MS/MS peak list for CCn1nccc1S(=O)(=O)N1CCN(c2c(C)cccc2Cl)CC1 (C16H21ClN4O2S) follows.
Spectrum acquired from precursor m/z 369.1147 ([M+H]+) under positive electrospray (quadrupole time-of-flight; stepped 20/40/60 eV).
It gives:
above 30% of base peak	168.058 [C9H11ClN+], 369.115 [C16H22ClN4O2S+]
5-30%	152.027 [C8H7ClN+], 209.084 [C11H14ClN2+], 210.092, 341.084 [C14H18ClN4O2S+]
below 5%	117.058 [C8H7N+], 153.034
CCS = 183.7
